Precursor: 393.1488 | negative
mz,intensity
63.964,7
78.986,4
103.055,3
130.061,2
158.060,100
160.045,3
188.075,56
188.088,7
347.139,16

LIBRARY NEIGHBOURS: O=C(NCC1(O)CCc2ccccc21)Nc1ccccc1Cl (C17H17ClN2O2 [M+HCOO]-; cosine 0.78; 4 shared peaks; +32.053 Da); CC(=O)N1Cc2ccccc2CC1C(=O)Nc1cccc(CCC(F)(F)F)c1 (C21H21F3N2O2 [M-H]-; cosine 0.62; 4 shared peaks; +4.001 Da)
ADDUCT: [M+Cl]-
NEUTRAL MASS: 358.1805
FORMULA: C19H23FN4O2
SMILES: COC1CC(CNC(=O)Cc2ccccc2F)N(c2cc(C)ncn2)C1
INSTRUMENT: Bruker timsTOF Pro 2
COLLISION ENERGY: 40 eV
CCS: 188.5
